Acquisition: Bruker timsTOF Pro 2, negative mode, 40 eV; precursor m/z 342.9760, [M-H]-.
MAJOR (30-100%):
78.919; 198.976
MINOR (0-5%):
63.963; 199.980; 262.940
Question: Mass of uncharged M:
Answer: 343.9830
Question: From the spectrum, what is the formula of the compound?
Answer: C12H13BrN2O3S
Question: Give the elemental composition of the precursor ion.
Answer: C12H12BrN2O3S-
Question: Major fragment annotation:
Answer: 262.940 C8H8BrO3S-, 198.976 C8H8BrO-, 78.919 Br-
Question: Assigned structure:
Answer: COc1ccc(Br)c(CS(=O)(=O)NC2(C#N)CC2)c1
Question: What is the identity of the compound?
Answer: 1-(2-bromo-5-methoxyphenyl)-N-(1-cyanocyclopropyl)methanesulfonamide
